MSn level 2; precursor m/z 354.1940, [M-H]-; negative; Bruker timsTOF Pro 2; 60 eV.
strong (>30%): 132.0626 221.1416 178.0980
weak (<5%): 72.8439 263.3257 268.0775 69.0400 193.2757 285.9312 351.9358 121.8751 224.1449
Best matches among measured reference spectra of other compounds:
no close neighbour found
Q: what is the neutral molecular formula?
C19H25N5O2
Exercise: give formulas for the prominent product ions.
221.1416 C11H17N4O-, 178.0980 C9H12N3O-
Which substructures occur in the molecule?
amide; methoxy; pyrrolidine
Putative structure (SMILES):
O=C(c1cc[nH]c1C1CC1)N1CC(c2nc(COC)n[nH]2)C(C2CC2)C1
